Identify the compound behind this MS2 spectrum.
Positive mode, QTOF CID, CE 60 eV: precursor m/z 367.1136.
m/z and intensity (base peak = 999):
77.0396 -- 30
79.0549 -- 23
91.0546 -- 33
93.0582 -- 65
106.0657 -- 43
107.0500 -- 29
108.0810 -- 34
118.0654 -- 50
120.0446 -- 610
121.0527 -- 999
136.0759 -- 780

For [M+H]+ the neutral molecule weighs 367.1136 - 1.0073 = 366.1063.
Elemental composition C17H19FN2O4S (+3.7 ppm, RDBE 9), picked from 132 formulas within 10 ppm.
Major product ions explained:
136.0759 C8H10NO+, loss of C9H10FNO3S
121.0527 C7H7NO+, loss of C10H13FNO3S
120.0446 C7H6NO+, loss of C10H14FNO3S
118.0654 C8H8N+, loss of C9H12FNO4S
108.0810 C7H10N+, loss of C10H10FNO4S
106.0657 C7H8N+, loss of C10H12FNO4S
91.0546 C7H7+, loss of C10H13FN2O4S
Conclusion: N-ethyl-2-[N-(2-methoxyphenyl)-4-fluorobenzenesulfonamido]acetamide, C17H19FN2O4S, CCNC(=O)CN(c1ccccc1OC)S(=O)(=O)c1ccc(F)cc1.
